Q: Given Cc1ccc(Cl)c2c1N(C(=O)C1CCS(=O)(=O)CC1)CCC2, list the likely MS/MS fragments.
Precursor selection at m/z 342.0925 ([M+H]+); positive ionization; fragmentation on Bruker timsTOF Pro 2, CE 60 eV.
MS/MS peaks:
65.039 (21) [C5H5+]
67.054 (100) [C5H7+]
69.070 (8) [C5H9+]
130.065 (8) [C9H8N+]
132.081 (13) [C9H10N+]
133.032 (33) [C5H9O2S+]
144.081 (9) [C10H10N+]
146.096 (25) [C10H12N+]
147.105 (52) [C10H13N+]
154.042 (54) [C8H9ClN+]
180.057 (11) [C10H11ClN+]
